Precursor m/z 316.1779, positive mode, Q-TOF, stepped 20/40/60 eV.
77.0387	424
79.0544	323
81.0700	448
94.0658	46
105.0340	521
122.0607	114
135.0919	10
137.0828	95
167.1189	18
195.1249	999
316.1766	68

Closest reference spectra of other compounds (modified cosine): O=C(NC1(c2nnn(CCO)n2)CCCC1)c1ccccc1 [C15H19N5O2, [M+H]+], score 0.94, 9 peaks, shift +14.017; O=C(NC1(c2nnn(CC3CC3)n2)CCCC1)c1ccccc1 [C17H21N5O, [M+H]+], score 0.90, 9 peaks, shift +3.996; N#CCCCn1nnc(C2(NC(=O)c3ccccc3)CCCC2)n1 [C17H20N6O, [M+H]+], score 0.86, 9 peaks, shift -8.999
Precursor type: [M+H]+
Composition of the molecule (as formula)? C16H21N5O2
What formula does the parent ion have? C16H22N5O2+
Product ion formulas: 195.1249 C9H15N4O+, 137.0828 C6H9N4+, 122.0607 C7H8NO+, 105.0340 C7H5O+, 94.0658 C6H8N+, 79.0544 C6H7+, 77.0387 C6H5+
Report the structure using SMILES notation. COCCn1nnc(C2(NC(=O)c3ccccc3)CCCC2)n1
